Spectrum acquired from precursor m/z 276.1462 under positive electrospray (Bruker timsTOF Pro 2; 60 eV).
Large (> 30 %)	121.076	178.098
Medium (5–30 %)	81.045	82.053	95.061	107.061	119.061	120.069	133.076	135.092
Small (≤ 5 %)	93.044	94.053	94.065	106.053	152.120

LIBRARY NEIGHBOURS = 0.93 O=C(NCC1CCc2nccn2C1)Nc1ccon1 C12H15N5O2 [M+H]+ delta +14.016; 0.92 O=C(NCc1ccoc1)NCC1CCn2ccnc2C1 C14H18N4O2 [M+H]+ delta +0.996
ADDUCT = [M+H]+
FORMULA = C13H17N5O2
PRECURSOR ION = C13H18N5O2+
SMILES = Cc1conc1NC(=O)NCC1CCc2nccn2C1
